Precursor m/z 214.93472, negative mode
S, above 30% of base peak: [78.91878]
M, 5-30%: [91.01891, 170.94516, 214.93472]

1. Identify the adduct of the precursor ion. [M-H]-
2. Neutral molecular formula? C7H5BrO3
3. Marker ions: 78.91878 = bromide
4. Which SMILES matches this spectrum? O=C(O)c1ccc(Br)c(O)c1
5. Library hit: 4-Bromo-3-hydroxybenzoic acid
6. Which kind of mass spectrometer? Orbitrap ID-X
7. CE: NCE 30
